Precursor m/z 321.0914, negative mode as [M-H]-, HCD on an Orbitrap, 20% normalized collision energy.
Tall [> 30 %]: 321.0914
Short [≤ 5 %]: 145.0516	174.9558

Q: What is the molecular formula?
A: C15H18N2O4S
Q: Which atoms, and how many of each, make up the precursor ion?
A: C15H17N2O4S-
Q: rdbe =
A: 8
Q: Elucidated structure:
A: CCCC(=O)Nc1ccc(S(=O)(=O)NCc2ccco2)cc1
